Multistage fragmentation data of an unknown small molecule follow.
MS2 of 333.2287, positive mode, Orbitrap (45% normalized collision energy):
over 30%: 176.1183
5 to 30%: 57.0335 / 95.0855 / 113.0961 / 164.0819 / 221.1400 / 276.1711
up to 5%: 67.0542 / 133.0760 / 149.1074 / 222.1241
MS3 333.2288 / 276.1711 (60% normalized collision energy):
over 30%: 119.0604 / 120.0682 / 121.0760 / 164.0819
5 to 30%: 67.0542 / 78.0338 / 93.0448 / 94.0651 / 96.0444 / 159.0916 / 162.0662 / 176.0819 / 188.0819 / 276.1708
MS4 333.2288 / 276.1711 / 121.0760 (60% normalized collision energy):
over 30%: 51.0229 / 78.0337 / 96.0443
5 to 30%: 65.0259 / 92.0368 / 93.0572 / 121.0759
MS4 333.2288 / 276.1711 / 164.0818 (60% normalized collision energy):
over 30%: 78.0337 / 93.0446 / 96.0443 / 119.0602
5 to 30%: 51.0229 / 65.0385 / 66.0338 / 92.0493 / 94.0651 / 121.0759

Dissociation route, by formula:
C18H29N4O2+, minus C3H7N gives C15H22N3O2+, minus C8H13NO2 gives C7H9N2+
C18H29N4O2+, minus C3H7N gives C15H22N3O2+, minus C7H12O gives C8H10N3O+
Adduct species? [M+H]+. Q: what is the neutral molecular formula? C18H28N4O2. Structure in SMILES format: CN1CCN(c2cccc(C(=O)NCC3(C)CCCCO3)n2)CC1.
